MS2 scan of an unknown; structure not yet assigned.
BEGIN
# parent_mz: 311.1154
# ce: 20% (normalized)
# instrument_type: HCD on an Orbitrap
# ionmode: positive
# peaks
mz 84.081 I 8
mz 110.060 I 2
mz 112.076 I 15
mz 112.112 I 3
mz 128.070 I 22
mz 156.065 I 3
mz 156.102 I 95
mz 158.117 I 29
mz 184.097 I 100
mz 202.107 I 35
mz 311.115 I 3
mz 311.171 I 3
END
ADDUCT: [M+H]+
FORMULA: C15H19ClN2O3
SMILES: CCOC(=O)C1CCN(C(=O)Nc2ccccc2Cl)CC1
